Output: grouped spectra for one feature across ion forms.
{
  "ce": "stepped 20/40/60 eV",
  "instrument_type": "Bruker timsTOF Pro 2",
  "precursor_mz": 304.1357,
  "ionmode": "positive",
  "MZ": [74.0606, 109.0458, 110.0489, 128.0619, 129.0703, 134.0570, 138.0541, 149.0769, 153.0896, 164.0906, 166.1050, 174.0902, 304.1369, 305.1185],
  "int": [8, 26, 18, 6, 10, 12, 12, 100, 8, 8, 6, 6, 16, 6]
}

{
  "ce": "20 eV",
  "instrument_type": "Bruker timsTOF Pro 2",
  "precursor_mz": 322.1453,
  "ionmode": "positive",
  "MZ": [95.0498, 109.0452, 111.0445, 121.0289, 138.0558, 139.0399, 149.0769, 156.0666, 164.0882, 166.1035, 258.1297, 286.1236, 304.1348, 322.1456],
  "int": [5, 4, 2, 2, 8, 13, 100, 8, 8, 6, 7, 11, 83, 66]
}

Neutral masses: 321.1390 from 304.1357 as [M+H-H2O]+; 321.1380 from 322.1453 as [M+H]+.
- Which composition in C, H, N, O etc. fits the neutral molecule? C17H20FNO4
- Assign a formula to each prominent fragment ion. from the [M+H-H2O]+ precursor, 166.1050 C10H13FN+; 149.0769 C10H10F+; 129.0703 C10H9+; 128.0619 C10H8+; 109.0458 C7H6F+
- SMILES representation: O=C(NC1CC(c2ccccc2F)C1)C1=CC(O)C(O)C(O)C1
